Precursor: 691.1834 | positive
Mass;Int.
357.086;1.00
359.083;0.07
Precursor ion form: [2M+Na]+. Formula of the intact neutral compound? C14H17F3N2O2S. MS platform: Bruker timsTOF Pro 2. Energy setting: 20 eV. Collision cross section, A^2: 247.8.
